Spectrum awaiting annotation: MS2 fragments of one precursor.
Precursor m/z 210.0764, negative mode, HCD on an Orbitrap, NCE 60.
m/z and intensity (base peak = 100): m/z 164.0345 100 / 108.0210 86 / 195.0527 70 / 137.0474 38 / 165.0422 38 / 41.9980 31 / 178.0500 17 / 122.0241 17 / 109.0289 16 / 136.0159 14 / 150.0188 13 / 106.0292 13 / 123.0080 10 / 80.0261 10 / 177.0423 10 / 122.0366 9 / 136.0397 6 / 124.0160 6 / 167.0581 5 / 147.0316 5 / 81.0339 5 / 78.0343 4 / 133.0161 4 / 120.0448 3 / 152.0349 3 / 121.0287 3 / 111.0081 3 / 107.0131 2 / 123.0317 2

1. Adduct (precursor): [M-H]-
2. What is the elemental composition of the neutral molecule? C10H13NO4
3. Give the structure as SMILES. c1(O)ccc(C(=O)NCCO)cc1OC
4. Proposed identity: Bryonamide B
